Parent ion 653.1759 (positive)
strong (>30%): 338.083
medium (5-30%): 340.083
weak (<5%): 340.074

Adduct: [2M+Na]+
Neutral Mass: 315.0941
Formula: C14H18FNO4S
Instrument: Bruker timsTOF Pro 2
Collision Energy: 20 eV
Ccs: 236.2
